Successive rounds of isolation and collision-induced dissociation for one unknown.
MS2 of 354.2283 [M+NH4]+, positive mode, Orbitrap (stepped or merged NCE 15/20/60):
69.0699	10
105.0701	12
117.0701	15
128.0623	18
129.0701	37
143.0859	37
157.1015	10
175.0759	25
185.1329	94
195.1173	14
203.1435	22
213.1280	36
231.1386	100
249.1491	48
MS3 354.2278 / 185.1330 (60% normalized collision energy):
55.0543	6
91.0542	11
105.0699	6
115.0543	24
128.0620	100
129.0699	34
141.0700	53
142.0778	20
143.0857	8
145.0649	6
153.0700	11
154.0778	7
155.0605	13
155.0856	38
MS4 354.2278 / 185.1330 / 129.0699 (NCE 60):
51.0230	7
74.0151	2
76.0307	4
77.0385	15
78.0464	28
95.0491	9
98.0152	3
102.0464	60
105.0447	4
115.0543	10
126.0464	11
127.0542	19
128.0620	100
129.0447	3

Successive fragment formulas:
C19H32NO5+, minus C5H15NO5 gives C14H17+, minus C4H8 gives C10H9+
1. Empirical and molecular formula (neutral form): C19H28O5
2. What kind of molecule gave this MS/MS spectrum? Lipids and lipid-like molecules > Prenol lipids > Terpene lactones
3. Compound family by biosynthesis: Terpenoids / Sesquiterpenoids / Germacrane sesquiterpenoids
4. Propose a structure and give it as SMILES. C=C1C(=O)OC2CC(C)=C(C(C)CCCO)C(OC(=O)C(C)C)C12
5. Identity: 6-O-Isobutyrylbritannilactone
6. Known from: Pentanema britannicum, Inula japonica
